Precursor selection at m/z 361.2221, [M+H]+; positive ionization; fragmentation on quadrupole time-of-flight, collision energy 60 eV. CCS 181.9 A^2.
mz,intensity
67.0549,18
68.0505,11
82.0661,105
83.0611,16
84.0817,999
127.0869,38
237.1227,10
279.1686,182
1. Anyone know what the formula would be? C17H27F3N4O
2. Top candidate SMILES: CC(C)(C)CC(NC(=O)N1CCCC1Cn1ccnc1C)C(F)(F)F
3. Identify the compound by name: 2-[(2-methyl-1H-imidazol-1-yl)methyl]-N-(1,1,1-trifluoro-4,4-dimethylpentan-2-yl)pyrrolidine-1-carboxamide
